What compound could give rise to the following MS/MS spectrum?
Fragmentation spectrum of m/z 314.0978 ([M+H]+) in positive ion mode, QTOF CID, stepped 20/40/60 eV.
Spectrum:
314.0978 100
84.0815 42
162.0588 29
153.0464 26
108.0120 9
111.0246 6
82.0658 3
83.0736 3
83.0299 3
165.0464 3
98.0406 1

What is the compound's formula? C13H16FN3O3S. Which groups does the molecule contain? aniline nitrogen; sulfonamide; benzene ring; piperidine; aryl fluoride. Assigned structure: CS(=O)(=O)N1CCC(Nc2nc3cc(F)ccc3o2)CC1. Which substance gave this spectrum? 5-fluoro-N-(1-methanesulfonylpiperidin-4-yl)-1,3-benzoxazol-2-amine.
